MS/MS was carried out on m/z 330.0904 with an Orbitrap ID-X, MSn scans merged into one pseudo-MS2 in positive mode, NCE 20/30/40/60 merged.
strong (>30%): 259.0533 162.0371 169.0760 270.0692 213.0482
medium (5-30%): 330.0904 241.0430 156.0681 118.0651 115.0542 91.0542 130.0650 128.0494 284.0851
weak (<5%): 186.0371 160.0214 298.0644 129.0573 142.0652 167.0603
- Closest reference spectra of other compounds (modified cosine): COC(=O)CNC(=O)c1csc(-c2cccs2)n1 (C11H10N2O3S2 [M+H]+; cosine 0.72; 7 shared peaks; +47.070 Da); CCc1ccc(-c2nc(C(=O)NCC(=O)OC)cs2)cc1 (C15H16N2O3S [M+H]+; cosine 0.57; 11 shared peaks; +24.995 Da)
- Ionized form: [M+H]+
- What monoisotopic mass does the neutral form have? 329.0834
- Which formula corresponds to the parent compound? C16H15N3O3S
- Can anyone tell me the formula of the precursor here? C16H16N3O3S+
- Hydrogen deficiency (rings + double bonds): 11
- Translate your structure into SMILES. COC(=O)CNC(=O)c1csc(-c2cc3ccccc3n2C)n1
